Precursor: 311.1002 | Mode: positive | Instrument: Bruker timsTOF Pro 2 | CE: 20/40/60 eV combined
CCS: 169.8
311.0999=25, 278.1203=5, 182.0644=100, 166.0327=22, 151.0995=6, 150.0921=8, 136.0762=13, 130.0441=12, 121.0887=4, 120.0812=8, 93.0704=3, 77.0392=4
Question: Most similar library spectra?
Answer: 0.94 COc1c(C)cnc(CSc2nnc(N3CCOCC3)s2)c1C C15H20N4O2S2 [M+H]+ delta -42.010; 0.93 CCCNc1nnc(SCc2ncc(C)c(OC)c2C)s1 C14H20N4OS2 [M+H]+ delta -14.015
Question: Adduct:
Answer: [M+H]+
Question: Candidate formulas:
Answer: C7H15ClF4N6O (-0.9 ppm), C13H18N4OS2 (+2.3 ppm), C12H23ClN2OS2 (-3.6 ppm), C12H14N4O6 (+5.1 ppm), C13H15FN4O2S (+9.5 ppm); 60 CHNOPSFCl formulas within 10 ppm
Question: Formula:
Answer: C13H18N4OS2
Question: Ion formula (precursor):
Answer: C13H19N4OS2+
Question: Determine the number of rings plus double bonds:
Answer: 7
Question: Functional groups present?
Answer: methoxy; thioether; pyridine
Question: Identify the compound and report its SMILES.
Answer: COc1c(C)cnc(CSc2nnc(N(C)C)s2)c1C
